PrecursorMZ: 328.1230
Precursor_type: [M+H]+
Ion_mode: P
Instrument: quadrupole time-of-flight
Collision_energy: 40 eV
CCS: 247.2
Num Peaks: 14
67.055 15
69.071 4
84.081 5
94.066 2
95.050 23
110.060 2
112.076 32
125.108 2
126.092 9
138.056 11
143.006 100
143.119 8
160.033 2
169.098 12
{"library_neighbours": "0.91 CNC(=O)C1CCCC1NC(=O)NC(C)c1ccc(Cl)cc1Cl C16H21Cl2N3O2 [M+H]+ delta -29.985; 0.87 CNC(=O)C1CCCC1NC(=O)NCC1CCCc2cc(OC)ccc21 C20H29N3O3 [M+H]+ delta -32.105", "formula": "C15H19ClFN3O2", "fragments": "169.098 C8H13N2O2+; 143.006 C7H5ClF+; 138.056 C7H8NO2+; 112.076 C6H10NO+; 67.055 C5H7+", "rdbe": "7", "smiles": "CNC(=O)C1CCCC1NC(=O)NCc1ccc(Cl)cc1F"}
